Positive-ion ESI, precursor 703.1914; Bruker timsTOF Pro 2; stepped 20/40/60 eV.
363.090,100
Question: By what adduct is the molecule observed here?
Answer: [2M+Na]+
Question: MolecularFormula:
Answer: C14H17FN4O3S
Question: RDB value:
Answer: 8
